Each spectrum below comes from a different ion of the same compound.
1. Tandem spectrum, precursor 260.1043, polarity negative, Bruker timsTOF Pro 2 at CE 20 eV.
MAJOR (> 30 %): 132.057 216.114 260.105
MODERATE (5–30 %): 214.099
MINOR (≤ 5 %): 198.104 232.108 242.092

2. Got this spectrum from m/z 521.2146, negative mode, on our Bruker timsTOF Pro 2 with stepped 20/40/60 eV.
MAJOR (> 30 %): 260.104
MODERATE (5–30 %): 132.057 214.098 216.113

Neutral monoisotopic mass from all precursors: 261.1116 from 260.1043 as [M-H]-; 261.1109 from 521.2146 as [2M-H]-.
Q: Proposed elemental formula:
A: C13H15N3O3
Q: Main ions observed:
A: from the [2M-H]- precursor, 260.104 C13H14N3O3-; 216.113 C12H14N3O-; 214.098 C12H12N3O-; 132.057 C7H6N3-
Q: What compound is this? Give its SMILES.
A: Cc1nc(N2CCCC(O)(C(=O)O)C2)ccc1C#N
